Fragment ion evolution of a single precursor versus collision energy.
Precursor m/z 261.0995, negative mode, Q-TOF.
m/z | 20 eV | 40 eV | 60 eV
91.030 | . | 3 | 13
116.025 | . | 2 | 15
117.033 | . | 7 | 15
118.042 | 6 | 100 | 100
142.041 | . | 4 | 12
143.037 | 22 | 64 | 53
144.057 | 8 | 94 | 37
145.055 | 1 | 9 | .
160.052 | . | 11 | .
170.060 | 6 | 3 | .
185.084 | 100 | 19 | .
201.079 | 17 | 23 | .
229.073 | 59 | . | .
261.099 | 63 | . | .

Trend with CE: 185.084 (C10H9N4-) dominant early, 118.042 (C6H4N3-) dominant late.
Adduct: [M-H]-
Fragments: 229.073 C11H9N4O2-; 201.079 C10H9N4O-; 185.084 C10H9N4-; 143.037 C7H3N4-; 118.042 C6H4N3-; 116.025 C6H2N3-
Formula: C12H14N4O3
Smiles: COC(=O)C(C)(C)NC(=O)c1ccnc2[nH]cnc12
